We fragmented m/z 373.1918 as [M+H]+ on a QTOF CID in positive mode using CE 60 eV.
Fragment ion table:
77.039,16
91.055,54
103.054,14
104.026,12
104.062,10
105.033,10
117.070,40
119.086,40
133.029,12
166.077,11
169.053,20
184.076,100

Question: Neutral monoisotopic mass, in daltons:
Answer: 372.1838
Question: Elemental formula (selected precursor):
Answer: C24H25N2O2+
Question: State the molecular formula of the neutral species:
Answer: C24H24N2O2
Question: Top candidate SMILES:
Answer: Cc1ccccc1CCNC(=O)c1cccc(C(=O)N(C)c2ccccc2)c1
Question: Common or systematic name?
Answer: N1-methyl-N3-[2-(2-methylphenyl)ethyl]-N1-phenylbenzene-1,3-dicarboxamide
